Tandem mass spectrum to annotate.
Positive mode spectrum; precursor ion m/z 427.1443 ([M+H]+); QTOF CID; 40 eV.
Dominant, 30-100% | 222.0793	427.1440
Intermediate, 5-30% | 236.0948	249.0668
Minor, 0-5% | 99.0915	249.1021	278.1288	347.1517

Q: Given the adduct [M+H]+, what is the neutral mass? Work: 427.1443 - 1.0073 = 426.1370 Da.
Elemental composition C21H22N4O4S (+2.0 ppm, RDBE 13), picked from 226 formulas within 10 ppm.
Fragment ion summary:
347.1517 C20H19N4O2+, loss of CH4O2S
278.1288 C17H16N3O+, loss of C4H7NO3S
249.0668 C15H9N2O2+, loss of C6H14N2O2S
99.0915 C5H11N2+, loss of C16H12N2O4S
Substructures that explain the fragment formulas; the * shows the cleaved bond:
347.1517 *N1CCCN(C(=O)c2ccc(-n3cnc4ccccc4c3=O)cc2)CC1
249.0668 *C(=O)c1ccc(-n2cnc3ccccc3c2=O)cc1
99.0915 *N1CCCN(*)CC1
Matched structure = 3-[4-(4-methanesulfonyl-1,4-diazepane-1-carbonyl)phenyl]-3,4-dihydroquinazolin-4-one, C21H22N4O4S, CS(=O)(=O)N1CCCN(C(=O)c2ccc(-n3cnc4ccccc4c3=O)cc2)CC1
